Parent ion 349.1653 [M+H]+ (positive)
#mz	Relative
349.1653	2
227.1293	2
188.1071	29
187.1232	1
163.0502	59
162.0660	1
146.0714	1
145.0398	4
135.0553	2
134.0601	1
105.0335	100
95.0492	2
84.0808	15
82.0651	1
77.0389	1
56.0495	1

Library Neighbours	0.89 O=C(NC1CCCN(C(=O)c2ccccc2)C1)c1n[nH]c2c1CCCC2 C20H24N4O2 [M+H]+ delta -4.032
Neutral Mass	348.1586
Candidate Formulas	C20H28OS2 (-0.4 ppm), C20H20N4O2 (-1.7 ppm), C10H26FN4O6P (+1.8 ppm), C17H26F2O3S (+2.7 ppm), C9H25FN6O5S (-3.1 ppm); 30 CHNOPSFCl formulas within 5 ppm
Formula	C20H20N4O2
Rdbe	13
Instrument	Orbitrap ID-X
Collision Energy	NCE 30%
